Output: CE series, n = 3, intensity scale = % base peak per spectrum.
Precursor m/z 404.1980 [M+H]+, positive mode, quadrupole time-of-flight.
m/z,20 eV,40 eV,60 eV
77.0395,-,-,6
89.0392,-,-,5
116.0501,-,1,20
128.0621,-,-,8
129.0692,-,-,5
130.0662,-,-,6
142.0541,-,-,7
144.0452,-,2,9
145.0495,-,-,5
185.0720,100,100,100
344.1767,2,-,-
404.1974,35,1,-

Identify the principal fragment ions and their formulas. 185.0720 C11H9N2O+. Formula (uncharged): C24H25N3O3. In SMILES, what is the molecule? COC(=O)C1(c2ccccc2)CCN(C(=O)c2cn(-c3ccccc3)nc2C)CC1. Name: methyl 1-(3-methyl-1-phenyl-1H-pyrazole-4-carbonyl)-4-phenylpiperidine-4-carboxylate.
